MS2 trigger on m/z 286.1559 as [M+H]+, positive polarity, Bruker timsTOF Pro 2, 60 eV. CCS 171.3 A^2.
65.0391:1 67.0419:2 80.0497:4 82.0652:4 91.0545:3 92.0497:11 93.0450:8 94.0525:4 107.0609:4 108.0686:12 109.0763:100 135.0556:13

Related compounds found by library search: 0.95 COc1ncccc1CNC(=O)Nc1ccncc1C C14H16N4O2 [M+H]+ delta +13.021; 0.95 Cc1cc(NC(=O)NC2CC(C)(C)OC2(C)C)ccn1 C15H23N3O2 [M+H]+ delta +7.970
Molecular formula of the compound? C16H19N3O2
Hallmark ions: 91.0545 = benzyl/tropylium
Candidate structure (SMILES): Cc1cnccc1NC(=O)NC(CO)Cc1ccccc1
Name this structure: 1-[(2R)-1-hydroxy-3-phenylpropan-2-yl]-3-(3-methylpyridin-4-yl)urea
